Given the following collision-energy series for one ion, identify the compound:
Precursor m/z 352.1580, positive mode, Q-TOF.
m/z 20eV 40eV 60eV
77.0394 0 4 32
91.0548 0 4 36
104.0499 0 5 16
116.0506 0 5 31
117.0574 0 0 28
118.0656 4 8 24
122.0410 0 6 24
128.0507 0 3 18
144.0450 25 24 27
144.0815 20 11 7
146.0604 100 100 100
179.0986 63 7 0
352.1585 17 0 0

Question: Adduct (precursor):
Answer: [M+H]+
Question: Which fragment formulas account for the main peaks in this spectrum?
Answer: 179.0986 C10H12FN2+; 122.0410 C7H5FN+; 118.0656 C8H8N+; 104.0499 C7H6N+
Question: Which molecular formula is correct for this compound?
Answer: C19H18FN5O
Question: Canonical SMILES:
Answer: O=C(c1cn(-c2ccccc2)nn1)N1CCN(c2ccccc2F)CC1
